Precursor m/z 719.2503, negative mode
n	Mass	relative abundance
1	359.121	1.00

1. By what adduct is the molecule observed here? [2M-H]-
2. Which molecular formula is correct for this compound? C19H18F2N2O3
3. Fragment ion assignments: 359.121 C19H17F2N2O3-
4. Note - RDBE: 11
5. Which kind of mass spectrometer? Bruker timsTOF Pro 2
6. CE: 40 eV
7. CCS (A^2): 255.2
